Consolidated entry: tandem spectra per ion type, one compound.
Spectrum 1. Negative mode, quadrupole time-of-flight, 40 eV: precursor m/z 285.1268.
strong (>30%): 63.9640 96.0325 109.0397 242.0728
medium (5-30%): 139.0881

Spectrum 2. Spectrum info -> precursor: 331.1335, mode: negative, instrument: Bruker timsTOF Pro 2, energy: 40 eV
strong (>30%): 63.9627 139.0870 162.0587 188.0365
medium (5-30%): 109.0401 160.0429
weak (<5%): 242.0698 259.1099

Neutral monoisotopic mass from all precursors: 286.1341 from 285.1268 as [M-H]-; 286.1353 from 331.1335 as [M+HCOO]-.
Which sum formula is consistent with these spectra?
C13H22N2O3S
What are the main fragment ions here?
from the [M+HCOO]- precursor, 162.0587 C6H12NO2S-, 160.0429 C6H10NO2S-, 139.0870 C7H11N2O-, 109.0401 C5H5N2O-, 63.9627 O2S-
Assigned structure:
C#CC(NC(=O)NCC1CCS(=O)(=O)CC1)C(C)C
